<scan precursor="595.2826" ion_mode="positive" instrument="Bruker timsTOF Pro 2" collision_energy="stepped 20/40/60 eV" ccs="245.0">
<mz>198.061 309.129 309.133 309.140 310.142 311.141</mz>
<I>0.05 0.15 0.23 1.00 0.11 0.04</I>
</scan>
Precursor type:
[2M+Na]+
Identify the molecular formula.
C17H19FN2O
